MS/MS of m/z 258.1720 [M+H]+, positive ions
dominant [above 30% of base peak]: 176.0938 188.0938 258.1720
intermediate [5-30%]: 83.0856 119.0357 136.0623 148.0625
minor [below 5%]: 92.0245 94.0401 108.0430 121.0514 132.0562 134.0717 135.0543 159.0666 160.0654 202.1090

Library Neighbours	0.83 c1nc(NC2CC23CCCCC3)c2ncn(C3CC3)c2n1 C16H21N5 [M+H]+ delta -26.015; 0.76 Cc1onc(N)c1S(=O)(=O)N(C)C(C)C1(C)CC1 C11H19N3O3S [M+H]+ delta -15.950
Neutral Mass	257.1640
Formula	C14H19N5
Smiles	CC1(C)CC1CNc1ncnc2c1ncn2C1CC1
Instrument	Bruker timsTOF Pro 2
Collision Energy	stepped 20/40/60 eV
Ccs	162.9
